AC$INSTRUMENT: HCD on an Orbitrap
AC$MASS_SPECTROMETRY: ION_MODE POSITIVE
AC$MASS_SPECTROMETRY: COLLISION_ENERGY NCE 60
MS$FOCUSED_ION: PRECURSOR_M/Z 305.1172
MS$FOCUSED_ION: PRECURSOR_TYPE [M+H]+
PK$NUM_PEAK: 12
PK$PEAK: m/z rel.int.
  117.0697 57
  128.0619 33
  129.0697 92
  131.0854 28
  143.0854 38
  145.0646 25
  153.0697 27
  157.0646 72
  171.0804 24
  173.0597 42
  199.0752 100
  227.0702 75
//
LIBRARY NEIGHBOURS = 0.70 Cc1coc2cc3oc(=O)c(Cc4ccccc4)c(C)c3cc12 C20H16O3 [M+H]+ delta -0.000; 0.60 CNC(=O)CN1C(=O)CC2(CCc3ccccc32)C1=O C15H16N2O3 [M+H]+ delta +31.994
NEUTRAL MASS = 304.1099
FORMULA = C20H16O3
PRECURSOR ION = C20H17O3+
FRAGMENTS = 227.0702 C14H11O3+; 199.0752 C13H11O2+; 157.0646 C11H9O+
SMILES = O=c1oc2c(c(O)c1Cc1ccccc1)-c1ccccc1CC2
